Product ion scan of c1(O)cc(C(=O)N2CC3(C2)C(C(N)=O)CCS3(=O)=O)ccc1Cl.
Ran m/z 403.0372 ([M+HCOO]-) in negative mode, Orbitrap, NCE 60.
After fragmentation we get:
          mz       height          ion
--------------------------------------
     250.065            3 C13H13ClNO2-
     182.002            4   C8H5ClNO2-
     170.002          100   C7H5ClNO2-
     134.025            4     C7H4NO2-
     126.996           31     C6H4ClO-
     125.988            2     C6H3ClO-
     122.061           26      C7H8NO-
     120.046           11      C7H6NO-
     107.038            2
      94.030            2      C5H4NO-
      91.019            4       C6H3O-
      90.986            3     C2H3O2S-
      64.970           11        HO2S-
      63.962           35         O2S-
      41.998           45         CNO-
